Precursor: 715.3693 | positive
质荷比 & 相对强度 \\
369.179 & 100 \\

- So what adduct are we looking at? [2M+Na]+
- Molecular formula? C19H26N2O4
- Can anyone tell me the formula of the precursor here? C38H52N4NaO8+
- Annotate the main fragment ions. 369.179 C19H26N2NaO4+
- Instrument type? Bruker timsTOF Pro 2
- Which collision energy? 40 eV
- CCS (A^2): 263.6
